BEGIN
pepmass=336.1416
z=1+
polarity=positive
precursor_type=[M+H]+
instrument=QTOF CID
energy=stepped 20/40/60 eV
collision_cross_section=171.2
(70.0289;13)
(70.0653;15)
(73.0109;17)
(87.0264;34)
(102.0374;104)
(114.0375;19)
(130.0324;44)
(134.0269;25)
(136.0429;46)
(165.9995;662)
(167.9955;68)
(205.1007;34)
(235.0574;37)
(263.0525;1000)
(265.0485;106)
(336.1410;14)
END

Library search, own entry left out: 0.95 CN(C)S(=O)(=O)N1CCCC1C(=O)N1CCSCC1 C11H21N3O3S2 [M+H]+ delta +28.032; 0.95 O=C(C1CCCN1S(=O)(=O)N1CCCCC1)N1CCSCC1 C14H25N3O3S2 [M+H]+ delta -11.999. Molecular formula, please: C13H25N3O3S2. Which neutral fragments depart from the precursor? C4H11N (diethylamine) to 263.0525. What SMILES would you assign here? CCN(CC)S(=O)(=O)N1CCCC1C(=O)N1CCSCC1.
